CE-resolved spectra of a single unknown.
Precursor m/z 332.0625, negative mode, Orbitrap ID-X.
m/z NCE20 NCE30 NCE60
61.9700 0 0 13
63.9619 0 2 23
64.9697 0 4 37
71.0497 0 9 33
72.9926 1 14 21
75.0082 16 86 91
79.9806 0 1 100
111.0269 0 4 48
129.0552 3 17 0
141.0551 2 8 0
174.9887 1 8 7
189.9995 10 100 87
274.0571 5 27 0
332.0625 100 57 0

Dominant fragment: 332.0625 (C13H18NO5S2-) at low energy, 79.9806 (H2NO2S-) at high energy.
1. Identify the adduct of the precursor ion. [M-H]-
2. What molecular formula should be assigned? C13H19NO5S2
3. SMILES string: Cc1cc(S(=O)(=O)N2CCC(OCC(=O)O)CC2)c(C)s1
